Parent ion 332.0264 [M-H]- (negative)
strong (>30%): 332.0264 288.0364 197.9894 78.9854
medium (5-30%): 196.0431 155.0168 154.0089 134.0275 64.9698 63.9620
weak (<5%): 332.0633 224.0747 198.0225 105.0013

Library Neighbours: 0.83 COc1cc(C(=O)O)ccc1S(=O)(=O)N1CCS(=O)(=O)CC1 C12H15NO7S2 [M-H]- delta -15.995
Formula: C12H15NO6S2
Smiles: Cc1cc(C(=O)O)ccc1S(=O)(=O)N1CCS(=O)(=O)CC1
Name: 4-[(1,1-dioxo-1lambda6-thiomorpholin-4-yl)sulfonyl]-3-methylbenzoic acid
Instrument: Orbitrap ID-X
Collision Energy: merged NCE 20/30/60
